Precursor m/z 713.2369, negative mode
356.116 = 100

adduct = [2M-H]-
formula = C20H15N5O2
fragments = 356.116 C20H14N5O2-
rdbe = 16
instrument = Bruker timsTOF Pro 2
collision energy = 20 eV
ccs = 277.4
